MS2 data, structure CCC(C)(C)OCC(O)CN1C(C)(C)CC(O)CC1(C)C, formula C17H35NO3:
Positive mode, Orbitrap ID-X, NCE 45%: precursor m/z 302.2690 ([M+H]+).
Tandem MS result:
92.0701,100%; 132.1014,96% C6H14NO2+; 74.0596,16% C3H8NO+; 71.0851,15% C5H11+; 140.1065,14% C8H14NO+; 85.0643,13% C5H9O+; 202.1798,10% C11H24NO2+; 302.2692,9% C17H36NO3+; 232.1905,8% C12H26NO3+; 57.0695,7% C4H9+; 123.1163,5% C9H15+; 114.0909,4% C6H12NO+; 81.0695,4% C6H9+; 84.0803,3% C5H10N+; 43.0540,2% C3H7+
